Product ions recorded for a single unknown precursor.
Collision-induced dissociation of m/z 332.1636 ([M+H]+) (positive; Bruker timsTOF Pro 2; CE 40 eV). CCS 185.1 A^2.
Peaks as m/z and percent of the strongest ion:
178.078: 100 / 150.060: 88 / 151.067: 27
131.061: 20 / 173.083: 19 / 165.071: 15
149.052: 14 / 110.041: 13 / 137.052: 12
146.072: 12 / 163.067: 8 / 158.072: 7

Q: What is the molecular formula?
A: C15H18FN7O
Q: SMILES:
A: Cc1nnnn1-c1cc(NCc2noc(C(C)(C)C)n2)ccc1F
Q: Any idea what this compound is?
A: N-[(5-tert-butyl-1,2,4-oxadiazol-3-yl)methyl]-4-fluoro-3-(5-methyl-1H-1,2,3,4-tetrazol-1-yl)aniline
